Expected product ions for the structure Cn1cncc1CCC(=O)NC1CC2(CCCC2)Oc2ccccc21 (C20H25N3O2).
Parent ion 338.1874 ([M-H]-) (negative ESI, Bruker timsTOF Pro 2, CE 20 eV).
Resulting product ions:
strong (>30%): 120.045 152.082 256.106 338.186
medium (5-30%): 93.034
